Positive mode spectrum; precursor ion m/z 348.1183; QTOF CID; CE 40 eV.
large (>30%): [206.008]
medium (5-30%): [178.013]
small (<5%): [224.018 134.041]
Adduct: [M+H]+
Neutral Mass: 347.1104
Precursor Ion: C17H19FN3O2S+
Fragments: 206.008 C10H5FNOS+; 178.013 C9H5FNS+
Formula: C17H18FN3O2S
Rdbe: 10
Groups: amide, benzene ring, piperidine, thiazole, aryl fluoride
Smiles: CC1CCC(C(N)=O)CN1C(=O)c1csc(-c2ccccc2F)n1
